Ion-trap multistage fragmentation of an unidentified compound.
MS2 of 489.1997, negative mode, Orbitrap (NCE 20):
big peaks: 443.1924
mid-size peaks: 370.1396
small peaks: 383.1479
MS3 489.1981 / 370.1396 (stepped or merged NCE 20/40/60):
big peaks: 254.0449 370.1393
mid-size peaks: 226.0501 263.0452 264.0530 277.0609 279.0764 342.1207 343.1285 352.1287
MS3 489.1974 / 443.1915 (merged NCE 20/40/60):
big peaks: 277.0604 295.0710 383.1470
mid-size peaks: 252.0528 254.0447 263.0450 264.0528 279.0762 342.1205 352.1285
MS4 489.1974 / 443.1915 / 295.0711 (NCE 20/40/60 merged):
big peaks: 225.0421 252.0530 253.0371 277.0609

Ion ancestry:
C23H29N4O8-, minus C4H9NO3 gives C19H20N3O5-
C23H29N4O8-, minus CH2O2 gives C22H27N4O6-, minus C6H16N2O2 gives C16H11N2O4-
- Which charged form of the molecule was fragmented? [M+HCOO]-
- Molecular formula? C22H28N4O6
- Name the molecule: mitoxantrone
- Canonical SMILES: O=C1c2c(O)ccc(O)c2C(=O)c2c(NCCNCCO)ccc(NCCNCCO)c21
